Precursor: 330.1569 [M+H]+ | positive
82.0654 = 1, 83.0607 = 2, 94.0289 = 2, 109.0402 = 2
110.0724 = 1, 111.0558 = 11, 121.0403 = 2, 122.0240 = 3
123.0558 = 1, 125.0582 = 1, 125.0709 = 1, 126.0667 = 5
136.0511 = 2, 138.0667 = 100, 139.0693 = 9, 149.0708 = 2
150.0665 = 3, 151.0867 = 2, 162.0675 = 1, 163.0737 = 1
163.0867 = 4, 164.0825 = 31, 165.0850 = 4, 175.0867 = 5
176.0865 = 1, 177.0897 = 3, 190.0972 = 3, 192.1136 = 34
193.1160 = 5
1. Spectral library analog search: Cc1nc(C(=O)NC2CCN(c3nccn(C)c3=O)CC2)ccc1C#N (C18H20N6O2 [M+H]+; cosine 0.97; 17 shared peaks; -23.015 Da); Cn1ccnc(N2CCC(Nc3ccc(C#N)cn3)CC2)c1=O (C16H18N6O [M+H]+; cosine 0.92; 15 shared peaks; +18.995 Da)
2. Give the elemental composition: C16H19N5O3
3. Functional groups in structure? amide, pyridine, piperidine
4. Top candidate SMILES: Cn1ccnc(N2CCC(NC(=O)c3ncccc3O)CC2)c1=O
5. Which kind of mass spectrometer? Bruker timsTOF Pro 2
6. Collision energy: 40 eV
7. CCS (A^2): 176.7
